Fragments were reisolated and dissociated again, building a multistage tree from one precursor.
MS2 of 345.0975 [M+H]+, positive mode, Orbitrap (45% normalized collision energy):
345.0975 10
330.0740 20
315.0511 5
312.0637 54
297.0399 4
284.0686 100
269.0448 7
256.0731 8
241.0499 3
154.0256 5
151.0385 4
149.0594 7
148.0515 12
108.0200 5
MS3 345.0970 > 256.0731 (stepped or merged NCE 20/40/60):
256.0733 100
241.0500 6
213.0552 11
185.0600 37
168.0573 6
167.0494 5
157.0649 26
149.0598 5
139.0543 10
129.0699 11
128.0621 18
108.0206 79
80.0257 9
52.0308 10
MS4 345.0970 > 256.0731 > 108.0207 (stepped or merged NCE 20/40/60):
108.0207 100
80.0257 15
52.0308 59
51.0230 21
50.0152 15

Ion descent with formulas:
C18H17O7+ -(C3H5O3)-> C15H12O4+ -(C9H8O2)-> C6H4O2+
Composition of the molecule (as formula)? C18H16O7. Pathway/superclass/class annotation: Shikimates and Phenylpropanoids / Flavonoids. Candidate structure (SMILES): COc1ccc(-c2cc(=O)c3c(O)c(OC)c(OC)cc3o2)cc1O. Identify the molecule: Eupatorin. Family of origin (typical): Asteraceae.
